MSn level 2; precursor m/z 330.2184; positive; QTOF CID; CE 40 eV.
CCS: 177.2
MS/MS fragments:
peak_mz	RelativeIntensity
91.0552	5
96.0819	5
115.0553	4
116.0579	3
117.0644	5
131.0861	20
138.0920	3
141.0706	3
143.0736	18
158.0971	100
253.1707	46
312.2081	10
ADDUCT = [M+H]+
NEUTRAL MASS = 329.2103
PRECURSOR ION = C19H28N3O2+
FRAGMENTS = 253.1707 C17H21N2+, 158.0971 C11H12N+, 131.0861 C10H11+
DIAGNOSTIC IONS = 91.0552 = benzyl/tropylium
FORMULA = C19H27N3O2
SMILES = CNC(=O)CC1(O)CCCN(Cc2ccccc2C(C)(C)C#N)C1
